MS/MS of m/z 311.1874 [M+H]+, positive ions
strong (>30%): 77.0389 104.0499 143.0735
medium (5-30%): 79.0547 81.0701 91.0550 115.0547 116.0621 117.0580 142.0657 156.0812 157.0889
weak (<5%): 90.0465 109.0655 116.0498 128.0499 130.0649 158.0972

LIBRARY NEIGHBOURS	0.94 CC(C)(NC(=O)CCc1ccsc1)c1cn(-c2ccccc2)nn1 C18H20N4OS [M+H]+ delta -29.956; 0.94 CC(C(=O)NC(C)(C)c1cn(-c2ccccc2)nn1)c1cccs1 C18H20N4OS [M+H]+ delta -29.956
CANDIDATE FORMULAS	C15H23FN4O2 (-1.2 ppm), C18H22N4O (+2.5 ppm), C14H27FO6 (+3.1 ppm), C14H28ClFN2O2 (-7.1 ppm); 23 CHNOPSFCl formulas within 10 ppm
FORMULA	C18H22N4O
FRAGMENTS	117.0580 C8H7N+; 104.0499 C7H6N+; 91.0550 C7H7+; 81.0701 C6H9+; 79.0547 C6H7+; 77.0389 C6H5+
SMILES	CC(C)(NC(=O)C1C2CCCC21)c1cn(-c2ccccc2)nn1
INSTRUMENT	Bruker timsTOF Pro 2
COLLISION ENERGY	60 eV
CCS	183.9
